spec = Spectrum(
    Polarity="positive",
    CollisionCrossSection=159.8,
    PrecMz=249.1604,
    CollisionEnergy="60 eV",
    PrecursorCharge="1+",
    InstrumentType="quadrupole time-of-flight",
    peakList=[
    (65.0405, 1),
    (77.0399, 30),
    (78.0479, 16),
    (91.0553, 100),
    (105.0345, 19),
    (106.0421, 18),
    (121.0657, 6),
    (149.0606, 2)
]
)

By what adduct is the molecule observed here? [M+H]+. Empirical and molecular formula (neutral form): C14H20N2O2. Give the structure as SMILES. COc1cc(C(=O)N2CCC(N)CC2)ccc1C.
